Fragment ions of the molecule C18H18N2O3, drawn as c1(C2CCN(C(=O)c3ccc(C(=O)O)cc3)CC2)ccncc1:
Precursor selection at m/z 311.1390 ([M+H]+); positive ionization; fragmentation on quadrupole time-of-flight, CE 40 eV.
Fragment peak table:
over 30%: 120.0814 [C8H10N+],149.0240 [C8H5O3+]. 5 to 30%: 311.1407 [C18H19N2O3+],146.0973 [C10H12N+],121.0293 [C7H5O2+],80.0504 [C5H6N+],293.1303 [C18H17N2O2+],132.0816 [C9H10N+],118.0660 [C8H8N+]. up to 5%: 144.0818 [C10H10N+],162.1152 [C10H14N2+],161.1079 [C10H13N2+],131.0738 [C9H9N+],130.0663 [C9H8N+],107.0737 [C7H9N+],268.0978 [C16H14NO3+],119.0735 [C8H9N+],134.0973 [C9H12N+],106.0657 [C7H8N+],117.0580 [C8H7N+].
CCS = 211.6
